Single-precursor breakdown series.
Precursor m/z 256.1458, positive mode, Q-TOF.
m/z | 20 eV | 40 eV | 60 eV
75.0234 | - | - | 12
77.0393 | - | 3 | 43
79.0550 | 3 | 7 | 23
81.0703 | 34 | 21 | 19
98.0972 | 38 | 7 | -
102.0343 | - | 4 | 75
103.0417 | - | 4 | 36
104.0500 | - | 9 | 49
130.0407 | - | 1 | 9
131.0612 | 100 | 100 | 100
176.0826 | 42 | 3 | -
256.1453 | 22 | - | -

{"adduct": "[M+H-H2O]+", "fragments": "176.0826 C9H10N3O+, 131.0612 C8H7N2+, 104.0500 C7H6N+, 103.0417 C7H5N+, 102.0343 C7H4N+, 98.0972 C6H12N+, 81.0703 C6H9+, 79.0550 C6H7+", "formula": "C15H19N3O2", "name": "2-[(4-cyanophenyl)amino]-N-[(1-hydroxycyclopentyl)methyl]acetamide", "smiles": "N#Cc1ccc(NCC(=O)NCC2(O)CCCC2)cc1"}
